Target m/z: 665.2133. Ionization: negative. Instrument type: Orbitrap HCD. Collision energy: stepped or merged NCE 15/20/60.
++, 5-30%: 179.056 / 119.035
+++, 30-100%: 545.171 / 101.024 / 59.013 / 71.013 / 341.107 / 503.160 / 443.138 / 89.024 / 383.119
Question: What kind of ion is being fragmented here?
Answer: [M-H]-
Question: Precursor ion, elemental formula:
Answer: C24H41O21-
Question: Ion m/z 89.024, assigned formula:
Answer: C3H5O3-
Question: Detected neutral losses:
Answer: C6H10O5 (an anhydrohexose) to 503.160
Question: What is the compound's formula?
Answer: C24H42O21
Question: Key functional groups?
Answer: alcohol; glycoside
Question: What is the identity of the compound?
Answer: Isomaltotetraose
Question: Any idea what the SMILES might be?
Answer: OCC1OC(OCC2OC(OCC3OC(OCC4OC(O)C(O)C(O)C4O)C(O)C(O)C3O)C(O)C(O)C2O)C(O)C(O)C1O
Question: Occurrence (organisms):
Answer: Lentinula edodes
